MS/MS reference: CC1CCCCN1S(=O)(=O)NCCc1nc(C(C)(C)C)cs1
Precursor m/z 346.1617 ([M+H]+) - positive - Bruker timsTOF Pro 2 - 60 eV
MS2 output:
m/e height
79.0552 23
96.0816 22
98.0972 92
99.0270 67
100.1129 51
113.0427 63
138.0377 24
139.0455 26
140.0534 458
152.0534 89
153.0602 140
154.0687 108
155.0768 1000
167.0644 70
168.0820 185
183.0958 32
CCS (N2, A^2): 180.0
